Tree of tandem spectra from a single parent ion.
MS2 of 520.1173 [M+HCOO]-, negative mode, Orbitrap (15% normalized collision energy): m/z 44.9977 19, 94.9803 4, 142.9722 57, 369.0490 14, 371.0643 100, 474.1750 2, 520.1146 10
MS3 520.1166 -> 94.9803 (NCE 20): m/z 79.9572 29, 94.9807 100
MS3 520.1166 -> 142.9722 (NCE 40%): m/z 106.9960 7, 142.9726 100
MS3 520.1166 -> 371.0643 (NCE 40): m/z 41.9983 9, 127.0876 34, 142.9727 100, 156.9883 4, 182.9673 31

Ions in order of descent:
C21H31ClN3O4S3- -(C15H27N3O4S2)-> C6H4ClS-
What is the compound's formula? C20H30ClN3O2S3
Translate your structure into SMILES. CN(C)CCSSCCNC(=O)C1CCN(C(=O)CSc2ccc(Cl)cc2)CC1
Proper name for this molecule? 6H05
